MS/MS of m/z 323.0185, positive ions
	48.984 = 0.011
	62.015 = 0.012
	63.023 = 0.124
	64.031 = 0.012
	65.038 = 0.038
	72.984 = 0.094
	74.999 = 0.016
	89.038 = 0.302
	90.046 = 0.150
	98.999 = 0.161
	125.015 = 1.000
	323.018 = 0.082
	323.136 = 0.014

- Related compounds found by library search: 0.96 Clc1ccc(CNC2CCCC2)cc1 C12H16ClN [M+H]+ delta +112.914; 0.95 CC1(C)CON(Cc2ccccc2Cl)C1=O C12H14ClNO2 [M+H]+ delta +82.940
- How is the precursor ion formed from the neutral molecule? [M+H]+
- Which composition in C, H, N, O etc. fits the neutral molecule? C13H11ClN4S2
- Structural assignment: CSc1nc(N)nc(SCc2ccccc2Cl)c1C#N
- Instrument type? Orbitrap ID-X, MSn scans merged into one pseudo-MS2
- CE: stepped or merged NCE 20/30/40/60
